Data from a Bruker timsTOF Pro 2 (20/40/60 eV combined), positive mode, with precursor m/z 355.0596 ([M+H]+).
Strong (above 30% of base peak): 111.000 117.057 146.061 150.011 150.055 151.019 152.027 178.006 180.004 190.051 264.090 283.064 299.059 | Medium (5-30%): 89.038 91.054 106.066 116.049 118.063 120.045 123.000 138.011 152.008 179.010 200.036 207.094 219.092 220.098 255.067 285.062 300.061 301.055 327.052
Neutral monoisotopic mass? 354.0520
Identify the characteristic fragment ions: 91.054 = benzyl/tropylium
Formula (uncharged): C17H11ClN4O3
Total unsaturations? 14
List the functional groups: lactone; amide; benzene ring; aryl chloride
Structure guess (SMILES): c12ccc(NC(=O)c3cn(-c4cccc(Cl)c4)nn3)cc1C(=O)OC2
